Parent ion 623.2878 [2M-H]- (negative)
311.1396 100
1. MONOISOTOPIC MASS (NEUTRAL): 312.1474
2. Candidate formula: C18H20N2O3
3. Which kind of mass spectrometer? Bruker timsTOF Pro 2
4. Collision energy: 20 eV
5. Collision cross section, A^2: 239.7
